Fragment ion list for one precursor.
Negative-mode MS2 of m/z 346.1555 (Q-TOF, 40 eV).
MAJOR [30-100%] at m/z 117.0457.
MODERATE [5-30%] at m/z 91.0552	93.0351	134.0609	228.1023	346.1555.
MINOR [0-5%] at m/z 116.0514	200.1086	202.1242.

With [M-H]- as the ion type, we get M = 346.1555 + 1.0073 = 347.1628.
48 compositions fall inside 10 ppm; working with C21H21N3O2 (-1.7 ppm; RDBE 13).
Breaking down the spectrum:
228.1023 C14H14NO2-, loss of C7H6N2
202.1242 C13H16NO-, loss of C8H4N2O
200.1086 C13H14NO-, loss of C8H6N2O
134.0609 C8H8NO-, loss of C13H12N2O
117.0457 C7H5N2-, loss of C14H15NO2
93.0351 C6H5O-, loss of C15H15N3O
91.0552 C7H7-, loss of C14H13N3O2
Pieces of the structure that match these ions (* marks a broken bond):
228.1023 *C(=O)C1CCN(C(=O)c2ccccc2C)CC1
202.1242 *C1CCN(C(=O)c2ccccc2C)CC1
200.1086 *C1CCN(C(=O)c2ccccc2C)CC1
134.0609 *N(*)C(=O)c1ccccc1C
Verdict: Cc1ccccc1C(=O)N1CCC(C(=O)Nc2cccc(C#N)c2)CC1 (formula C21H21N3O2).
